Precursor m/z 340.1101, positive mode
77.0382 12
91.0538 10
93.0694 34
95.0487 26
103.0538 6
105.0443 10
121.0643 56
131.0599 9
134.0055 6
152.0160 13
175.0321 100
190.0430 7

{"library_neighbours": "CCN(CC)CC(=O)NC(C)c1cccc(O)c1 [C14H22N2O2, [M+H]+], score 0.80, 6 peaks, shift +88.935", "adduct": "[M+H]+", "neutral_mass": "339.1041", "candidate_formulas": "C13H17F4N3OS (-0.1 ppm), C20H18ClNO2 (+0.6 ppm), C18H14FN3O3 (+2.7 ppm), C18H17N3O2S (-3.9 ppm), C15H18ClF4NO (+4.5 ppm); 37 CHNOPSFCl formulas within 5 ppm", "formula": "C18H17N3O2S", "fragments": "175.0321 C9H7N2S+, 121.0643 C8H9O+, 93.0694 C7H9+", "smiles": "CC(Oc1ccccc1)C(=O)NCc1nccnc1-c1ccsc1", "instrument": "Orbitrap ID-X", "collision_energy": "NCE 60"}
